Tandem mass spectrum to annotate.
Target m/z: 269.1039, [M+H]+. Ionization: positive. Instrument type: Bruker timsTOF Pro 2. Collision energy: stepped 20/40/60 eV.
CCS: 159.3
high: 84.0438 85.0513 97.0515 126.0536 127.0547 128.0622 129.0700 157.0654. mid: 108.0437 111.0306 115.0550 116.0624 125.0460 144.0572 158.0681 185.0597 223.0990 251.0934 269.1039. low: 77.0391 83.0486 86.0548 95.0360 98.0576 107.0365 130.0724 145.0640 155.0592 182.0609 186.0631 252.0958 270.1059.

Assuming [M+H]+, subtracting the adduct gives 269.1039 - 1.0073 = 268.0966 Da for the neutral.
A 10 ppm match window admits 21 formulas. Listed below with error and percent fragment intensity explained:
C11H13FN4O3 -2.0 ppm, 98%
C14H12N4O2 +2.2 ppm, 97%
C8H14F2N4O4 -6.3 ppm, 82%
C9H12F4N4O +7.1 ppm, 93%
Tie-break: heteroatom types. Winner C14H12N4O2 (+2.2 ppm, RDBE 11); runner-up C11H13FN4O3 needs more element kinds.
Consistent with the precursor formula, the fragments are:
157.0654 C11H9O+, loss of C3H4N4O
128.0622 C10H8+, loss of C4H5N4O2
127.0547 C10H7+, loss of C4H6N4O2
97.0515 C3H5N4+, loss of C11H8O2
85.0513 C2H5N4+, loss of C12H8O2
Result: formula C14H12N4O2, SMILES O=C(COc1cccc2ccccc12)Nc1nnc[nH]1
